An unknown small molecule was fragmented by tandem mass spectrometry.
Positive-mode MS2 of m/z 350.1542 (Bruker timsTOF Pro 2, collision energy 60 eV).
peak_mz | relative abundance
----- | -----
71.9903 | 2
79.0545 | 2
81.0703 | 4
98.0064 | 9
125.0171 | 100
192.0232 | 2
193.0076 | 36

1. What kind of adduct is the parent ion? [M+H]+
2. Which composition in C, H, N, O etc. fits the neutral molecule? C17H23N3O3S
3. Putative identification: N-(2-cyclohexyl-1-hydroxypropan-2-yl)-2-methyl-5-oxo-5H-[1,3]thiazolo[3,2-a]pyrimidine-6-carboxamide
4. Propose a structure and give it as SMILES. Cc1cn2c(=O)c(C(=O)NC(C)(CO)C3CCCCC3)cnc2s1
